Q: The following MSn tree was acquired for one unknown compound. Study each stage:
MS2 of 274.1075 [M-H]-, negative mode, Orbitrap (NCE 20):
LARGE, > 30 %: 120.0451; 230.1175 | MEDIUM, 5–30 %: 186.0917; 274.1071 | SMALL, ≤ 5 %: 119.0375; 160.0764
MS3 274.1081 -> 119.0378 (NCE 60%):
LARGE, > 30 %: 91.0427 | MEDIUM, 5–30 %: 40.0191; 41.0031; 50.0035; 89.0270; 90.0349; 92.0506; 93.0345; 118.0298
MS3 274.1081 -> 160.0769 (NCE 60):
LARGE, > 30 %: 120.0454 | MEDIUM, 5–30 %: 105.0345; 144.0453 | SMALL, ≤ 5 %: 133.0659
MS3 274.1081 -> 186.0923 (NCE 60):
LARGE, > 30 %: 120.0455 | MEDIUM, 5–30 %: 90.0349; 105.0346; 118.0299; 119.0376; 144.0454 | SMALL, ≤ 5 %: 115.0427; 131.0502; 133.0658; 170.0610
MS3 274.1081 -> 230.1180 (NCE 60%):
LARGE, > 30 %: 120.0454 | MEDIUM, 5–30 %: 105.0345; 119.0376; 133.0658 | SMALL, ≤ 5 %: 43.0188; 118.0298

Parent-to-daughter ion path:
C15H16NO4- -(C8H11O3)-> C7H5NO-
C15H16NO4- -(C5H6O3)-> C10H10NO-
C15H16NO4- -(C3H4O3)-> C12H12NO-
C15H16NO4- -(CO2)-> C14H16NO2-
What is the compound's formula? C15H17NO4. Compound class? Benzene and substituted derivatives / Benzoyl derivatives. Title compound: Obscurolide A2. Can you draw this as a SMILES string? CC(O)C=CC1OC(=O)CC1Nc1ccc(C=O)cc1.
